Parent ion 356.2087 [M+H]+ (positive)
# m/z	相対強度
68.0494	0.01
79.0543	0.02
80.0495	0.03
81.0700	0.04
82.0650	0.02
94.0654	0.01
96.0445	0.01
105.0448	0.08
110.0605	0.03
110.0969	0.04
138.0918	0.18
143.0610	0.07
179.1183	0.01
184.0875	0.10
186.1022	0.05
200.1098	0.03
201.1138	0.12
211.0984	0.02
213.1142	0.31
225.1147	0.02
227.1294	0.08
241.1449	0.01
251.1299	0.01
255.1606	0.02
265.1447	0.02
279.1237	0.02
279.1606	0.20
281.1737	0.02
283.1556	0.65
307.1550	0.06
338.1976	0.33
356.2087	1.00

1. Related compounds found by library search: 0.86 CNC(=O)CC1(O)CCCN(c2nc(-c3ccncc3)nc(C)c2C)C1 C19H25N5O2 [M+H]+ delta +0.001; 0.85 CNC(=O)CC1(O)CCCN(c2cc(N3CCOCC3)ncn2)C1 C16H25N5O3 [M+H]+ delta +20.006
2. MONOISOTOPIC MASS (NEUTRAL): 355.2008
3. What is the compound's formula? C19H25N5O2
4. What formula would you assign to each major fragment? 338.1976 C19H24N5O+; 283.1556 C16H19N4O+; 213.1142 C12H13N4+
5. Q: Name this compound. 2-{1-[5,6-dimethyl-2-(pyridin-3-yl)pyrimidin-4-yl]-3-hydroxypiperidin-3-yl}-N-methylacetamide
6. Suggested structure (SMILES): C1CCN(c2nc(-c3cccnc3)nc(C)c2C)CC1(O)CC(=O)NC
7. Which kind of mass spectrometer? Bruker timsTOF Pro 2
8. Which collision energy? 20/40/60 eV combined
9. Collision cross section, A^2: 186.3
